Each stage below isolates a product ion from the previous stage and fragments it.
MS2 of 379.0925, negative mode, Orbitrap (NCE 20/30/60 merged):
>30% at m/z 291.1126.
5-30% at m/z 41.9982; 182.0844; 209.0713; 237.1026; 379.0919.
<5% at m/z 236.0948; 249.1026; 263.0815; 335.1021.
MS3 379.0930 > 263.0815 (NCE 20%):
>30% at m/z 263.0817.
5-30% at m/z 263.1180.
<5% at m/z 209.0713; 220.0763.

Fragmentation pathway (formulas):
C20H15N2O6- -(C4H4O4)-> C16H11N2O2-
{"adduct": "[M-H]-", "formula": "C20H16N2O6", "smiles": "O=C(O)C=CC(=O)Nc1ccc(-c2ccc(NC(=O)C=CC(=O)O)cc2)cc1"}
